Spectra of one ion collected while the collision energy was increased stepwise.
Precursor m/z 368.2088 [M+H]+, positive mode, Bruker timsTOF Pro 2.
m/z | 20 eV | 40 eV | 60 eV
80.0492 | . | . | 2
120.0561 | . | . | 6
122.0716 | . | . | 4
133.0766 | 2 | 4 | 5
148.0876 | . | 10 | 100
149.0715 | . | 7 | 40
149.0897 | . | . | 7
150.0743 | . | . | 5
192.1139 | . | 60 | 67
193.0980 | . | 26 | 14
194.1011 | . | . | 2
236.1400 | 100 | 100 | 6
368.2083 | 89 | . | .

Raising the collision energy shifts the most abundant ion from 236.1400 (C12H18N3O2+) to 148.0876 (C8H10N3+).
Assign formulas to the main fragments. 236.1400 C12H18N3O2+, 193.0980 C10H13N2O2+, 192.1139 C10H14N3O+, 149.0715 C8H9N2O+, 148.0876 C8H10N3+
Which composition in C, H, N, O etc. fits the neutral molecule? C20H25N5O2
Proposed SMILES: Cc1nc2ccccc2n1CCNC(=O)c1nn(C)c2c1CC(C)OC2C
